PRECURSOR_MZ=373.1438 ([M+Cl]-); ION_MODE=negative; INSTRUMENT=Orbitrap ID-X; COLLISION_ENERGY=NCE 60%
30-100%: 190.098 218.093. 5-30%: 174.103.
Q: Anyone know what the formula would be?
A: C19H22N4O2
Q: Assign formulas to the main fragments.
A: 218.093 C11H12N3O2-, 190.098 C10H12N3O-, 174.103 C10H12N3-
Q: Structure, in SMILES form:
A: c1cc(N2CC(C(=O)Nc3c4c(nn3C)CCC4)CC2=O)ccc1C
